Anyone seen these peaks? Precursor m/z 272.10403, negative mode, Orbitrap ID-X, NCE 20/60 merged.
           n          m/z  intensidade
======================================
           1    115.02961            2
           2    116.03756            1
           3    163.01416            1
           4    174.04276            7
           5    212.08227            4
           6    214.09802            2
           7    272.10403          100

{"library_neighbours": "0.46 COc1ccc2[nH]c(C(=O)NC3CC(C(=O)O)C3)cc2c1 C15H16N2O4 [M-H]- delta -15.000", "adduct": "[M-H]-", "candidate_formulas": "C14H15N3O3 (-0.1 ppm), C6H17ClFN7O2 (-1.2 ppm), C7H21ClN5O2P (-3.0 ppm), C8H16N7O2P (+3.7 ppm); 12 CHNOPSFCl formulas within 5 ppm", "formula": "C14H15N3O3", "precursor_ion": "C14H14N3O3-", "fragments": "212.08227 C12H10N3O-, 174.04276 C9H6N2O2-", "smiles": "c1(C(=O)N2CCCC2)ccc2[nH]nc(C(=O)OC)c2c1"}
